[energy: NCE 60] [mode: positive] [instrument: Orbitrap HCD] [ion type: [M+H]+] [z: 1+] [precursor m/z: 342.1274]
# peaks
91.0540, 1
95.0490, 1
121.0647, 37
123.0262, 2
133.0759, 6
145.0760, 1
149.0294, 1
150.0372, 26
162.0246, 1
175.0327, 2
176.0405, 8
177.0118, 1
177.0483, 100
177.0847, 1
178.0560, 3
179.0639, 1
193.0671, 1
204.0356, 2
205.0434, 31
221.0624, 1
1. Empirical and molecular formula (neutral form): C18H19N3O2S
2. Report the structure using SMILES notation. COc1ccc(CNC(=O)c2sc3nc(C)cc(C)c3c2N)cc1
